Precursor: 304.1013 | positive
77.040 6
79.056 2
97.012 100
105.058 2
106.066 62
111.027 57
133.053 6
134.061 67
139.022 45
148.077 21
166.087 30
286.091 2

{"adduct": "[M+H]+", "formula": "C16H17NO3S", "fragments": "139.022 C7H7OS+, 134.061 C8H8NO+, 111.027 C6H7S+, 106.066 C7H8N+, 97.012 C5H5S+", "diagnostic_ions": "77.040 = phenyl", "groups": "ester; amide; methoxy; benzene ring; thiophene", "smiles": "COC(=O)Cc1ccccc1NC(=O)CCc1ccsc1", "name": "methyl 2-{2-[3-(thiophen-3-yl)propanamido]phenyl}acetate", "instrument": "Bruker timsTOF Pro 2", "collision_energy": "20/40/60 eV combined"}
